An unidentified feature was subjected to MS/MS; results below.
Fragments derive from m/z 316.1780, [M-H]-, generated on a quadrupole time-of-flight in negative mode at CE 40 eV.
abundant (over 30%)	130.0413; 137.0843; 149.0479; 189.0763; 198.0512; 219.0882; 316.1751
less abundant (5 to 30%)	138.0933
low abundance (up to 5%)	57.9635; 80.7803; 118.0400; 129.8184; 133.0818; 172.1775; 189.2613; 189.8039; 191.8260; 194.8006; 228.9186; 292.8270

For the [M-H]- case the neutral comes to 316.1780 + 1.0073 = 317.1853 Da.
There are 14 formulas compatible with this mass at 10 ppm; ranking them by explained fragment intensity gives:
C16H23N5O2 +0.3 ppm, 80%
C16H31NOS2 +1.8 ppm, 72%
C16H28FNO2S +8.8 ppm, 68%
Unlike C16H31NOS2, C16H23N5O2 can explain m/z 118.0400, namely as C6H4N3-.
C16H23N5O2 was retained as the molecular formula: +0.3 ppm, RDBE 8, best fragment agreement.
Interpretation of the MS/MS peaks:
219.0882 C10H11N4O2-, loss of C6H11N
189.0763 C9H9N4O-, loss of C7H13NO
149.0479 C6H5N4O-, loss of C10H17NO
138.0933 C8H12NO-, loss of C8H10N4O
137.0843 C6H9N4-, loss of C10H13NO2
130.0413 C7H4N3-, loss of C9H18N2O2
118.0400 C6H4N3-, loss of C10H18N2O2
Parts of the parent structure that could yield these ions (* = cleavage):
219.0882 *C(=O)CC(*)C(=O)Nc1cncnc1N(C)C
138.0933 *CC(=O)N(C*)C1CCCC1
137.0843 *Nc1cncnc1N(C)C
Pretty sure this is 1-cyclopentyl-N-[4-(dimethylamino)pyrimidin-5-yl]-5-oxopyrrolidine-3-carboxamide, C16H23N5O2, SMILES CN(C)c1ncncc1NC(=O)C1CC(=O)N(C2CCCC2)C1.
Without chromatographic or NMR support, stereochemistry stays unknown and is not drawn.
